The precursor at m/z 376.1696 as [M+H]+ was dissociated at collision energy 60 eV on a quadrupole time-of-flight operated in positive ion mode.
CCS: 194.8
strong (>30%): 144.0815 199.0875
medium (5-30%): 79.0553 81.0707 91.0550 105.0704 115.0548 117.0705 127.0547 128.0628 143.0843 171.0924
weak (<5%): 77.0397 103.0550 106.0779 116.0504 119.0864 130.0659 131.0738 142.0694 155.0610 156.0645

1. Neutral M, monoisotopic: 375.1617
2. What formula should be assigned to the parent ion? C19H26N3O3S+
3. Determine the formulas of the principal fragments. 199.0875 C12H11N2O+; 171.0924 C11H11N2+; 105.0704 C8H9+; 81.0707 C6H9+; 79.0553 C6H7+
4. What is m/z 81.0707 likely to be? C6H9+
5. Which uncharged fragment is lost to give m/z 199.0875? C7H15NO2S
6. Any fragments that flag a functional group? 77.0397 = phenyl
7. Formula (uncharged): C19H25N3O3S
8. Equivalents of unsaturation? 9
9. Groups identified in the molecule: amide; benzene ring; pyrazole
10. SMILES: Cc1ccc(-c2cc(C(=O)NC3CCC(S(C)(=O)=O)CC3)[nH]n2)cc1C
